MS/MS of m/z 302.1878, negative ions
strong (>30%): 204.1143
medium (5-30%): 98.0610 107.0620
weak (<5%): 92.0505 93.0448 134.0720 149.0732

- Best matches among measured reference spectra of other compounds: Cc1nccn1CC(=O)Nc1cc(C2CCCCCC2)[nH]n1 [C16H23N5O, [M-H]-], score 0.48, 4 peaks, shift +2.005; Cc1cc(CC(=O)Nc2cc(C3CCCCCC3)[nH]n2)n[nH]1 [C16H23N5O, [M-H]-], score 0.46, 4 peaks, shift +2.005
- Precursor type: [M-H]-
- Formula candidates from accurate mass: C17H25N3O2 (+1.3 ppm), C12H26ClN7 (+4.1 ppm), C16H30ClNO2 (-4.7 ppm), C10H22FN9O (+6.4 ppm), C14H29N3O2S (-9.8 ppm); 10 CHNOPSFCl formulas within 10 ppm
- What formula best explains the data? C17H25N3O2
- MS2 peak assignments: 204.1143 C11H14N3O-, 107.0620 C6H7N2-, 98.0610 C5H8NO-
- Total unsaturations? 7
- Output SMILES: O=C(CC1(O)CCCCC1)NC1CCN(c2ccccn2)C1
- MS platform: Bruker timsTOF Pro 2
- Collision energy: 20/40/60 eV combined
- CCS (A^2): 180.8
